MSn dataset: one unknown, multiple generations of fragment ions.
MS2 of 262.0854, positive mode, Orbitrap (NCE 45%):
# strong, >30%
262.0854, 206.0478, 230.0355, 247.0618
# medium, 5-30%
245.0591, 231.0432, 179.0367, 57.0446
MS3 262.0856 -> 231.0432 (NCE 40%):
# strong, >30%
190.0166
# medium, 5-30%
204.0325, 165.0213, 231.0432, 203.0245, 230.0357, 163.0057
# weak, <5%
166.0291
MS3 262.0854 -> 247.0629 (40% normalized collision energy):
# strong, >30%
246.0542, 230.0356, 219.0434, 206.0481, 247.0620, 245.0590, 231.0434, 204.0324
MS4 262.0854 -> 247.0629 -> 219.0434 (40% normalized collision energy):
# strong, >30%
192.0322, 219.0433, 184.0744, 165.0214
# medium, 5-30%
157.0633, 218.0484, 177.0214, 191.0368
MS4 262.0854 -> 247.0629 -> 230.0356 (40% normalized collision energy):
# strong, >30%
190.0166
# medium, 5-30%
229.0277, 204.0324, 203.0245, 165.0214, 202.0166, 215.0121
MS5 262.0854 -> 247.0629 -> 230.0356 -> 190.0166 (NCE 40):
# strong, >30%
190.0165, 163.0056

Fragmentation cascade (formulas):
C12H13ClN5+ -(CH5N)-> C11H8ClN4+
C12H13ClN5+ -(CH3)-> C11H10ClN5+ -(CH2N)-> C10H8ClN4+
C12H13ClN5+ -(CH3)-> C11H10ClN5+ -(H3N)-> C11H7ClN4+ -(C2H2N)-> C9H5ClN3+
Q: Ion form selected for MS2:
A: [M+H]+
Q: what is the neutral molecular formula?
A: C12H12ClN5
Q: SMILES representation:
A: Cn1ncc(-c2nc3cc(Cl)ccc3n2C)c1N
